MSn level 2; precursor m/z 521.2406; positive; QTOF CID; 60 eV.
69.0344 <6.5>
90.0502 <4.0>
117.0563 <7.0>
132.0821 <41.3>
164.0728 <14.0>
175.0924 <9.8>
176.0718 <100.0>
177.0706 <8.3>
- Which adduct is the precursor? [2M+H]+
- What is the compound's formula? C14H16N2O3
- Count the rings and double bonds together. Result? 8
- Enter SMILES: O=C(NCc1ccc(N2CCOC2=O)cc1)C1CC1
